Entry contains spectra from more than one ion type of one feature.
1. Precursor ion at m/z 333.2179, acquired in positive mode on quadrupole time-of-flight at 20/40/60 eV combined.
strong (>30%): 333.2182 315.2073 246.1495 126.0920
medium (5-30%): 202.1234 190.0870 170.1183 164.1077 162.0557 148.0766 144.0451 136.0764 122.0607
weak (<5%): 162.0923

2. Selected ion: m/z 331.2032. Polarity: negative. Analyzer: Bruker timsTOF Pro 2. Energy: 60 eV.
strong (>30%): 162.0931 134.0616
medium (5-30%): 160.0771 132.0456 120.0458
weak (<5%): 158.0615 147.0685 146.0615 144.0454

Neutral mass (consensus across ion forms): 332.2106 from 333.2179 as [M+H]+, 332.2105 from 331.2032 as [M-H]-
Based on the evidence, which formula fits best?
C19H28N2O3
Fragment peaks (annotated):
from the [M+H]+ precursor, 315.2073 C19H27N2O2+, 246.1495 C15H20NO2+, 170.1183 C9H16NO2+, 164.1077 C10H14NO+, 126.0920 C7H12NO+
Suggested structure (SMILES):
CC1CCN(C(=O)CCCCN2CCOCC2)c2c(O)cccc21
